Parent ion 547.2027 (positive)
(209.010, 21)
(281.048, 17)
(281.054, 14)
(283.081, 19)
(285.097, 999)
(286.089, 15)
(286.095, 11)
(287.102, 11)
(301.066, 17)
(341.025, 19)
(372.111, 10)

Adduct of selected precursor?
[2M+Na]+
Formula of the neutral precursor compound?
C12H14N4O3
Instrument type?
Bruker timsTOF Pro 2
CE:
stepped 20/40/60 eV
CCS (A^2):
222.7
